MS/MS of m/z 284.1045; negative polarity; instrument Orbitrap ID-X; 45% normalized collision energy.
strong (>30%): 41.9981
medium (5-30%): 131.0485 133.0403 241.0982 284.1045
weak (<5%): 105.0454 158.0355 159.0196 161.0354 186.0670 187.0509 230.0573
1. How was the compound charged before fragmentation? [M-H]-
2. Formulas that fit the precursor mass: C15H15N3O3 (+1.5 ppm), C13H20NO4P (-4.3 ppm), C14H20ClNO3 (-4.9 ppm); 14 CHNOPSFCl formulas within 5 ppm
3. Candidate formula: C15H15N3O3
4. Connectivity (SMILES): O=C(Nc1ccc(-c2noc(=O)[nH]2)cc1)C1CC=CCC1
